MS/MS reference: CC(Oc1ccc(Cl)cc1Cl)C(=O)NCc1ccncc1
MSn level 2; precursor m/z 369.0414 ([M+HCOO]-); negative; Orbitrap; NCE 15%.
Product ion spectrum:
strong (>30%): 323.035
medium (5-30%): 44.998 160.956
weak (<5%): 251.014
